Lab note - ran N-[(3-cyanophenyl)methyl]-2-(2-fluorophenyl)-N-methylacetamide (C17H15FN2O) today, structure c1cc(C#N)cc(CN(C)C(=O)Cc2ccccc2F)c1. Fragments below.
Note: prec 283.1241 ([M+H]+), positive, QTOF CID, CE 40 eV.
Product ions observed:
major (>30%)	116.0498 [C8H6N+]
moderate (5-30%)	89.0391 [C7H5+]; 109.0450 [C7H6F+]
